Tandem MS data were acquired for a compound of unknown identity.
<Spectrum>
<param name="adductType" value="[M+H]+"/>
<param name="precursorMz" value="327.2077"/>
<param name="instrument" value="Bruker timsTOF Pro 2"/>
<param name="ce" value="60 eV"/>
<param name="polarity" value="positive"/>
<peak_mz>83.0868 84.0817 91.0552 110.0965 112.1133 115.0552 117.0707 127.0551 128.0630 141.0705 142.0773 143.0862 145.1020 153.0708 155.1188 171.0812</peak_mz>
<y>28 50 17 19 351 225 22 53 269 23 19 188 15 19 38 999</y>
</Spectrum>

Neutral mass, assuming [M+H]+: 327.2077 - 1.0073 = 326.2004 Da.
Searched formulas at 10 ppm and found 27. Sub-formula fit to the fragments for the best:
C11H28FN6O2P +2.7 ppm, 85%
C20H26N2O2 +3.1 ppm, 99%
C10H24F2N8O2 +4.3 ppm, 74%
Fragment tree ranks C20H26N2O2 first (+3.1 ppm, RDBE 9).
Breaking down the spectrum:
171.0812 C12H11O+, loss of C8H16N2O
155.1188 C8H15N2O+, loss of C12H12O
143.0862 C11H11+, loss of C9H16N2O2
128.0630 C10H8+, loss of C10H19N2O2
127.0551 C10H7+, loss of C10H20N2O2
115.0552 C9H7+, loss of C11H20N2O2
112.1133 C7H14N+, loss of C13H13NO2
84.0817 C5H10N+, loss of C15H17NO2; tetrahydropyridinium (piperidine type)
The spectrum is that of 2-{5H,6H,7H-indeno[5,6-b]furan-3-yl}-N-[(4-methylpiperidin-4-yl)methyl]acetamide, C20H26N2O2, SMILES CC1(CNC(=O)Cc2coc3cc4c(cc23)CCC4)CCNCC1.
